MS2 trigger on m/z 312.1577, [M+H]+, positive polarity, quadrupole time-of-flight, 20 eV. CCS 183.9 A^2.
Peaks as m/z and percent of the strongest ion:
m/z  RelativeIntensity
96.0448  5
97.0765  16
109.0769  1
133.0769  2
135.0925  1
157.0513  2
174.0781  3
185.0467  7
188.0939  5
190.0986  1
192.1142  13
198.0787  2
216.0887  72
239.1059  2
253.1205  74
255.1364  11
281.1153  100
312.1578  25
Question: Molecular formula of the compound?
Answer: C15H17N7O
Question: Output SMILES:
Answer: Cc1c(C2C(Nc3cnc(C#N)cn3)CC(=O)N2C)cnn1C
